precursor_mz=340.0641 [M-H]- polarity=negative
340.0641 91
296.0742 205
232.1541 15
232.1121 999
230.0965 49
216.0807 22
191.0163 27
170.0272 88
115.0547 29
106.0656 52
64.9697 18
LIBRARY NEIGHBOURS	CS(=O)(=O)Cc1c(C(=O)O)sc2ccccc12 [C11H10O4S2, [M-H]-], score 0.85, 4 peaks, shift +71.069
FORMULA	C18H15NO4S
NAME	2-[methyl(1-naphthylsulfonyl)amino]benzoic acid
SMILES	CN(c1ccccc1C(=O)O)S(=O)(=O)c1cccc2ccccc12
INSTRUMENT	Orbitrap ID-X
COLLISION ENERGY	20% (normalized)
